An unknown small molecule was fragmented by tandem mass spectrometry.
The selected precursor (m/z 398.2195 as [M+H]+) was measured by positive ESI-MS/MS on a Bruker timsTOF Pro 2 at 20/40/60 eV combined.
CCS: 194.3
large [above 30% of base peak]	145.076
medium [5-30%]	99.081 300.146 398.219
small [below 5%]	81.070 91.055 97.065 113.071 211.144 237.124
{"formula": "C21H27N5O3", "groups": "amide, benzene ring, pyrazole", "smiles": "Cc1nn(C)c(OCC2CCCCO2)c1C(=O)NCc1ccc2cnn(C)c2c1"}
